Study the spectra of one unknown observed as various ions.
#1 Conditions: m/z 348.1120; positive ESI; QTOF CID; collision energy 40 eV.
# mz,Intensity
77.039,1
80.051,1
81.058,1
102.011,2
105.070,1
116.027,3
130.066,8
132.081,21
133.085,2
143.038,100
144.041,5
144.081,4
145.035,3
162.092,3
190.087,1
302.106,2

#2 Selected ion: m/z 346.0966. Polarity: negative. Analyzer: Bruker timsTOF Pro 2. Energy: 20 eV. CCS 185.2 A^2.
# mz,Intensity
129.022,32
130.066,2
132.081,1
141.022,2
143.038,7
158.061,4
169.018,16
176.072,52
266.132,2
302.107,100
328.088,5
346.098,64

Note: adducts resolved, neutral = 347.1047 from 348.1120 as [M+H]+, 347.1039 from 346.0966 as [M-H]-.
1. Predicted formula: C17H18ClN3O3
2. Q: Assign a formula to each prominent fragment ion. from the [M+H]+ precursor, 162.092 C10H12NO+; 144.081 C10H10N+; 143.038 C6H8ClN2+; 132.081 C9H10N+; 130.066 C9H8N+
3. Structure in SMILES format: Cc1nn(CC(=O)N2Cc3ccccc3CC2C(=O)O)c(C)c1Cl
